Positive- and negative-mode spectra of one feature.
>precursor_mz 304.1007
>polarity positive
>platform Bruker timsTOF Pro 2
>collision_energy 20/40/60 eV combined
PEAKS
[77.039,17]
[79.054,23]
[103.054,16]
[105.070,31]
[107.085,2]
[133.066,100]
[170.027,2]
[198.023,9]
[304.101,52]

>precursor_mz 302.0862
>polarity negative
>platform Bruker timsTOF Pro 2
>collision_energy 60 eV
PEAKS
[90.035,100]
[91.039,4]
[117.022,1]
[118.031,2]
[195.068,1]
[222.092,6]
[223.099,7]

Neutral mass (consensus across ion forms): 303.0934 from 304.1007 as [M+H]+; 303.0935 from 302.0862 as [M-H]-
formula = C16H17NO3S
fragments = from the [M-H]- precursor, 223.099 C15H13NO-; 222.092 C15H12NO-; 90.035 C6H4N-
smiles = CCc1ccc(C(=O)Nc2cccc(S(C)(=O)=O)c2)cc1
